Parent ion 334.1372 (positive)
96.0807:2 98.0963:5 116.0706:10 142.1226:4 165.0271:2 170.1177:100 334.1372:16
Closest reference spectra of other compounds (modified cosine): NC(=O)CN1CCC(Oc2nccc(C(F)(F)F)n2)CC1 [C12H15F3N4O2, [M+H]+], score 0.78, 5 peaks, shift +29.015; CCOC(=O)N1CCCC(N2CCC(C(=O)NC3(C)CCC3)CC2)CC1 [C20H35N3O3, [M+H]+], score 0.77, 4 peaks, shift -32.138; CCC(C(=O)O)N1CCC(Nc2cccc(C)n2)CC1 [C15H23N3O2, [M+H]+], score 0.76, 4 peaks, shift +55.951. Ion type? [M+H]+. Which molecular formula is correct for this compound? C14H18F3N3O3. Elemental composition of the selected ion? C14H19F3N3O3+. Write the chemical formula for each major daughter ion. 170.1177 C9H16NO2+; 116.0706 C5H10NO2+; 98.0963 C6H12N+. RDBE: 6. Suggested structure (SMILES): CCOCC(=O)N1CCC(Oc2nccc(C(F)(F)F)n2)CC1. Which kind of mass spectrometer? Orbitrap ID-X. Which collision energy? 15% (normalized).
